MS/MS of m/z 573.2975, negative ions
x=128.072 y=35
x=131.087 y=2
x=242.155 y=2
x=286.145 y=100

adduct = [2M-H]-
formula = C17H21NO3
smiles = O=C(O)C1CCCN(C(=O)C2CCCc3ccccc32)C1
instrument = Bruker timsTOF Pro 2
collision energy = stepped 20/40/60 eV
ccs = 234.8
